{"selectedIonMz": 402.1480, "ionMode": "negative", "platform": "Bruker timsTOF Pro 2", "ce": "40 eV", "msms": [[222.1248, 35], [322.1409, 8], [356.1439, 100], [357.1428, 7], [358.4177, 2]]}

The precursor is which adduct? [M+HCOO]-. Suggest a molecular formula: C19H23N3O2S. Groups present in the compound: amide; benzene ring; piperidine; thiazole. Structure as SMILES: CC(=O)NCC1CCN(C(=O)c2cnc(Cc3ccccc3)s2)CC1. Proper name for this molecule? N-{[1-(2-benzyl-1,3-thiazole-5-carbonyl)piperidin-4-yl]methyl}acetamide.
